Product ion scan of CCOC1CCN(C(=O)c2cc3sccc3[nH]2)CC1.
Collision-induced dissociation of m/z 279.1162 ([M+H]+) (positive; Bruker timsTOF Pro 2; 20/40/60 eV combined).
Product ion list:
mz,intensity,formula
84.0809,47,C5H10N+
94.9951,18,
122.0064,30,C6H4NS+
130.1233,100,C7H16NO+
136.0220,5,
150.0016,59,C7H4NOS+
225.1022,5,
279.1168,5,C14H19N2O2S+
CCS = 165.8
